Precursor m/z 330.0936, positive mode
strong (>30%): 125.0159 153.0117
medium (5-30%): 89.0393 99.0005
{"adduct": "[M+H]+", "neutral_mass": "329.0852", "formula": "C15H20ClNO3S", "groups": "amide, sulfone, benzene ring, aryl chloride", "smiles": "Cc1ccc(C(=O)N(C(C)CS(C)(=O)=O)C2CC2)c(Cl)c1", "instrument": "Bruker timsTOF Pro 2", "collision_energy": "60 eV", "ccs": "166.1"}
